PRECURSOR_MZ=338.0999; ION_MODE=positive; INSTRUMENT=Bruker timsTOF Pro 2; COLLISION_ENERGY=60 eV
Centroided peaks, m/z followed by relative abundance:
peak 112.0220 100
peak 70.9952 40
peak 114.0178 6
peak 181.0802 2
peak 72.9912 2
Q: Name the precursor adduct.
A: [M+H]+
Q: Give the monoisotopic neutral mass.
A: 337.0919
Q: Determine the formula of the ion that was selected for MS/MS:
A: C15H20N3O2S2+
Q: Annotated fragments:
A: 112.0220 C5H6NS+
Q: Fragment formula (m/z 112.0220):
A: C5H6NS+
Q: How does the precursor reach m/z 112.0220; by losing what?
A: C10H14N2O2S
Q: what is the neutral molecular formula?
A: C15H19N3O2S2
Q: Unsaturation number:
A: 8
Q: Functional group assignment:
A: ester; tertiary amine; pyrrolidine; thiazole
Q: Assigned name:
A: ethyl 2-{1-[(2-methyl-1,3-thiazol-4-yl)methyl]pyrrolidin-2-yl}-1,3-thiazole-4-carboxylate
Q: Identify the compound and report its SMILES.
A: CCOC(=O)c1csc(C2CCCN2Cc2csc(C)n2)n1
